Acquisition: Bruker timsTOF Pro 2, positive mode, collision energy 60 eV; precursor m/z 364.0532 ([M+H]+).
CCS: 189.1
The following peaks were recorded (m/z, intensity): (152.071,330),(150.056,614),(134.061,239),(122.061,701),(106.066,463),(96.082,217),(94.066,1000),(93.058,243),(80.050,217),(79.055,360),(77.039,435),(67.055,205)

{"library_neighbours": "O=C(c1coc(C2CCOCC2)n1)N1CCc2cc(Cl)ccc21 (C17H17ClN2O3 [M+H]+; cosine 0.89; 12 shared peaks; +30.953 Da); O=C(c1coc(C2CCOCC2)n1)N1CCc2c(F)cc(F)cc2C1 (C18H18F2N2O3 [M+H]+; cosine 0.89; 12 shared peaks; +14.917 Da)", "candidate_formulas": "C10H9F3N7O3P (+0.7 ppm), C16H14ClN3O3S (+4.1 ppm), C9H16ClF5NO4P (+9.3 ppm); 139 CHNOPSFCl formulas within 10 ppm", "formula": "C16H14ClN3O3S", "fragments": "150.056 C8H8NO2+; 122.061 C7H8NO+; 106.066 C7H8N+; 94.066 C6H8N+; 77.039 C6H5+", "groups": "amide; benzene ring; thiazole; aryl chloride", "smiles": "C1CC(c2nc(C(=O)Nc3nc4ccc(Cl)cc4s3)co2)CCO1", "name": "N-(6-chloro-1,3-benzothiazol-2-yl)-2-(oxan-4-yl)-1,3-oxazole-4-carboxamide"}
